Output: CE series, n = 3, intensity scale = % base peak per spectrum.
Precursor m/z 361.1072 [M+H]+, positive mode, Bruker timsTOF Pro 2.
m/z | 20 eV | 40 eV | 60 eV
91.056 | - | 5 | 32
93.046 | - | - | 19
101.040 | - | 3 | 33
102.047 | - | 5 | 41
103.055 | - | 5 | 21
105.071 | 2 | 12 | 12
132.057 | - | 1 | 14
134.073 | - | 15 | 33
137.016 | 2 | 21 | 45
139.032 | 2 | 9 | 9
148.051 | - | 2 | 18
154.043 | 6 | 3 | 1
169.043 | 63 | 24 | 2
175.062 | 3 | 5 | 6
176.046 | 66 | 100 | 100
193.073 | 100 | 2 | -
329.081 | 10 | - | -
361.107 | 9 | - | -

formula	C17H17ClN4O3
smiles	COCC(NC(=O)c1cnc2c(cnn2C)c1O)c1ccc(Cl)cc1
